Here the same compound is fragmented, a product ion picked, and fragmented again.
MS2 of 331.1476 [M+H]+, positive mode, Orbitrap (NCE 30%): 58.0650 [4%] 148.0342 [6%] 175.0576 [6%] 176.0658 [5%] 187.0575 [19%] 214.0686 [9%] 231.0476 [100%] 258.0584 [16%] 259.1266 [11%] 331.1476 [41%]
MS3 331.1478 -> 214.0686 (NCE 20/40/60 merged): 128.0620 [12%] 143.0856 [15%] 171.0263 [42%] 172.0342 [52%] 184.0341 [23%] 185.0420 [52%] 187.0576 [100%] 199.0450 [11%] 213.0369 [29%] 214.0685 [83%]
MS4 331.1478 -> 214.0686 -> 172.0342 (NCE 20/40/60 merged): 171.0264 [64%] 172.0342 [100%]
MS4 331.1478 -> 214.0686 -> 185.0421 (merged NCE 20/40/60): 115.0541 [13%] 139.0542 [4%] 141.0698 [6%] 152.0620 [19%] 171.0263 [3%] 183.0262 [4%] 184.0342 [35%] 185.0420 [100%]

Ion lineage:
C18H23N2O2S+ -(C5H11NO2)-> C13H12NS+ -(C2H4N)-> C11H8S+
C18H23N2O2S+ -(C5H11NO2)-> C13H12NS+ -(CH3N)-> C12H9S+
Deduce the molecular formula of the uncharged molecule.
C18H22N2O2S
Any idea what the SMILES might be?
CCOC(=O)C(C#N)(CCN(C)C)c1csc2ccc(C)cc12
